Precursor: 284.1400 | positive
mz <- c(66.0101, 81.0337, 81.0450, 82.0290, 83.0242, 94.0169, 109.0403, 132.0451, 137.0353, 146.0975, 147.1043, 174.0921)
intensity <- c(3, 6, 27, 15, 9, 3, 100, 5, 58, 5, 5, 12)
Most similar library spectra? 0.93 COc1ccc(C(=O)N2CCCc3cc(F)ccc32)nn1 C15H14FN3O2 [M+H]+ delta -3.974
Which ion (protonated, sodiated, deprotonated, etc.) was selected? [M+H]+
Enter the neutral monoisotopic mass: 283.1321
Elemental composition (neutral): C16H17N3O2
rdbe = 10
Substructure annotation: amide; methoxy; benzene ring
Structure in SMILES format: COc1ccc(C(=O)N2CCCCc3ccccc32)nn1
What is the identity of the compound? 1-(6-methoxypyridazine-3-carbonyl)-2,3,4,5-tetrahydro-1H-1-benzazepine
MS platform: Bruker timsTOF Pro 2
Which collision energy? 40 eV
CCS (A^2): 162.8
